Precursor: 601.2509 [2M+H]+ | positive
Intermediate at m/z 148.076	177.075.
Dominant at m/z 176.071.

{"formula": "C15H16N4O3", "groups": "amide, lactam, benzene ring, pyrazole", "name": "N-[1-(3-oxo-3,4-dihydro-2H-1,4-benzoxazin-6-yl)ethyl]-2-(1H-pyrazol-1-yl)acetamide", "smiles": "n1(CC(=O)NC(C)c2ccc3c(c2)NC(=O)CO3)cccn1", "instrument": "Bruker timsTOF Pro 2", "collision_energy": "60 eV", "ccs": "225.1"}
